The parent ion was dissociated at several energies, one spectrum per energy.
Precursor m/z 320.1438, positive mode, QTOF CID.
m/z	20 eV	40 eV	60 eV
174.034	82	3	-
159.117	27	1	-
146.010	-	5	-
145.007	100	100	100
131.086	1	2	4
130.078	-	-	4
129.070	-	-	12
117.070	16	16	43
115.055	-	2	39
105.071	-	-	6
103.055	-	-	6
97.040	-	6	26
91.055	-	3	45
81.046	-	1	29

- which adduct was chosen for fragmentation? [M+H]+
- Fragment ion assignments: 159.117 C12H15+, 145.007 C4H5N2O2S+, 129.070 C10H9+, 117.070 C9H9+, 115.055 C9H7+, 91.055 C7H7+, 81.046 C4H5N2+
- Based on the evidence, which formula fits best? C16H21N3O2S
- SMILES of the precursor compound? C1CN(S(=O)(=O)c2cnn(C)c2)C(C)(C)C1c1ccccc1
